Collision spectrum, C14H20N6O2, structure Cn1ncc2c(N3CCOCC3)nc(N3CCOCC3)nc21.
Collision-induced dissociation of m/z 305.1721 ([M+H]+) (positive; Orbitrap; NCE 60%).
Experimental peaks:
147.066 Th, 29; 148.062 Th, 10 <C6H6N5+>; 174.078 Th, 51 <C8H8N5+>; 190.109 Th, 11 <C9H12N5+>; 217.120 Th, 49 <C10H13N6+>; 236.114 Th, 17; 261.146 Th, 100 <C12H17N6O+>; 305.172 Th, 27 <C14H21N6O2+>
